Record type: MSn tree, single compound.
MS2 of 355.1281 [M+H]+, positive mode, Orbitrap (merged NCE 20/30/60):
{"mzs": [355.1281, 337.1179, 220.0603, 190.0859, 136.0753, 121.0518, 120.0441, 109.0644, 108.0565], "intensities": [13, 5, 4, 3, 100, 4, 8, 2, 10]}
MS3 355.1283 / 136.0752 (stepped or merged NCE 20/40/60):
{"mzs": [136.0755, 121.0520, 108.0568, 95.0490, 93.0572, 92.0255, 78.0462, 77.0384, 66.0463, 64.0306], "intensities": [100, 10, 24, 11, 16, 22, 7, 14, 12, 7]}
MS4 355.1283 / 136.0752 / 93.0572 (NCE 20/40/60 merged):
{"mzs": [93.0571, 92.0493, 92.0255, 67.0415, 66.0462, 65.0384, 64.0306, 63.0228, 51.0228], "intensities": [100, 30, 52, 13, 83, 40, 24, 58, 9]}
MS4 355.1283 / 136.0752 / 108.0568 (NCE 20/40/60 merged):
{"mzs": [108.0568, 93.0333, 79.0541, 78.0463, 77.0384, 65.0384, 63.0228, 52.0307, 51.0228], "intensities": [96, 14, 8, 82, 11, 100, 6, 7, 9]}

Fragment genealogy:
C19H19N2O5+, minus C11H9NO4 gives C8H10NO+, minus C2H3O gives C6H7N+
C19H19N2O5+, minus C11H9NO4 gives C8H10NO+, minus CH2N gives C7H8O+
{"formula": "C19H18N2O5", "name": "3-({[1-(3-methoxyphenyl)-5-oxo-3-pyrrolidinyl]carbonyl}amino)benzoic acid", "smiles": "COc1cccc(N2CC(C(=O)Nc3cccc(C(=O)O)c3)CC2=O)c1"}
